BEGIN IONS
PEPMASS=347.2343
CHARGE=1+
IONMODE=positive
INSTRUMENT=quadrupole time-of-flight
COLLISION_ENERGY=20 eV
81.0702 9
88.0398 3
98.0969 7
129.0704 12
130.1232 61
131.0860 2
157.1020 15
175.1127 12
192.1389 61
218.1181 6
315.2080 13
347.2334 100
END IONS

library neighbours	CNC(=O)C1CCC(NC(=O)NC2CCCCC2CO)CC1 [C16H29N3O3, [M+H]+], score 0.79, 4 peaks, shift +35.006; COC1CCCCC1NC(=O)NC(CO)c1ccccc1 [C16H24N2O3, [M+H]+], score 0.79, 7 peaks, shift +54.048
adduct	[M+H]+
neutral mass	346.2256
formula	C20H30N2O3
fragments	315.2080 C19H27N2O2+; 192.1389 C12H18NO+; 175.1127 C12H15O+; 157.1020 C12H13+; 130.1232 C7H16NO+; 129.0704 C10H9+; 98.0969 C6H12N+; 81.0702 C6H9+
smiles	COCC1(CNC(=O)NCC2(c3ccccc3)CCOCC2)CCC1
name	3-{[1-(methoxymethyl)cyclobutyl]methyl}-1-[(4-phenyloxan-4-yl)methyl]urea
